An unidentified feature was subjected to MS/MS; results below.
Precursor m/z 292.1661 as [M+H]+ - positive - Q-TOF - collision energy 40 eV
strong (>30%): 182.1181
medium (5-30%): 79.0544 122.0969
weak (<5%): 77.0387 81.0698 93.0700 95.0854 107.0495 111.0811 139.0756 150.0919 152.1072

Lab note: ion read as [M+H]+, so M = 292.1661 - 1.0073 = 291.1588 Da.
Entry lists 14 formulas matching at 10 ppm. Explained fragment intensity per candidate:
C8H21N9OS -0.5 ppm, 100%
C15H21N3O3 +1.8 ppm, 100%
C9H22N7O2P +5.4 ppm, 100%
C8H18FN9O2 +7.1 ppm, 100%
Tied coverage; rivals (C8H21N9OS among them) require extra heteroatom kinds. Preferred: C15H21N3O3, +1.8 ppm, RDBE 7.
Interpreting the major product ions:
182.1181 C10H16NO2+, loss of C5H6N2O
139.0756 C8H11O2+, loss of C7H11N3O
122.0969 C8H12N+, loss of C7H10N2O3
93.0700 C7H9+, loss of C8H13N3O3
79.0544 C6H7+, loss of C9H15N3O3
The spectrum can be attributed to methyl 2-[(3-cyclopropyl-1,2,4-oxadiazol-5-yl)methyl]-octahydrocyclopenta[c]pyrrole-3a-carboxylate, C15H21N3O3, COC(=O)C12CCCC1CN(Cc1nc(C3CC3)no1)C2.
